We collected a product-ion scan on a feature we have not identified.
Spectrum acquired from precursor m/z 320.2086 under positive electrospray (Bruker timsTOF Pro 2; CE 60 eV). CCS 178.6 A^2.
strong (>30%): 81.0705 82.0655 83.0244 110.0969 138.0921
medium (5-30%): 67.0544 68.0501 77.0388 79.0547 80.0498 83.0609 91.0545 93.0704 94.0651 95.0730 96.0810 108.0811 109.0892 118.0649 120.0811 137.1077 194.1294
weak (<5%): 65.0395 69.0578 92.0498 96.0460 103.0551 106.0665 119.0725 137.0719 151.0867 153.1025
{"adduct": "[M+H]+", "precursor_ion": "C16H26N5O2+", "formula": "C16H25N5O2", "rdbe": "7", "groups": "tertiary amine; piperidine", "name": "1-[1-(3-tert-butyl-1,2,4-oxadiazol-5-yl)ethyl]-4-(3-methyl-1,2,4-oxadiazol-5-yl)piperidine", "smiles": "Cc1noc(C2CCN(C(C)c3nc(C(C)(C)C)no3)CC2)n1"}
